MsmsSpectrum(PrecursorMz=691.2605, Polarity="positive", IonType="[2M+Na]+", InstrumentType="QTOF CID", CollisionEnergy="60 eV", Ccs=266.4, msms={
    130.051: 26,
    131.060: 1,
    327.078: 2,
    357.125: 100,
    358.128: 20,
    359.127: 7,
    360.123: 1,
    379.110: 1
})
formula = C17H22N2O3S
smiles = S(=O)(=O)(Nc1ncccc1C)c1cc(C(C)C)c(C)cc1OC
name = 2-methoxy-4-methyl-N-(3-methylpyridin-2-yl)-5-(propan-2-yl)benzene-1-sulfonamide
